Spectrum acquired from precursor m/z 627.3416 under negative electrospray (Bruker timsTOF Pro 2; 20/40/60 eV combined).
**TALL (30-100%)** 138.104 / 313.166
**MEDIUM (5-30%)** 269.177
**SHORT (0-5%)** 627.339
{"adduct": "[2M-H]-", "neutral_mass": "314.1743", "formula": "C17H22N4O2", "fragments": "313.166 C17H21N4O2-; 269.177 C16H21N4-; 138.104 C7H12N3-", "smiles": "CC(C)c1nnc(CN2Cc3ccccc3C(C(=O)O)C2)n1C", "name": "2-{[4-methyl-5-(propan-2-yl)-4H-1,2,4-triazol-3-yl]methyl}-1,2,3,4-tetrahydroisoquinoline-4-carboxylic acid"}
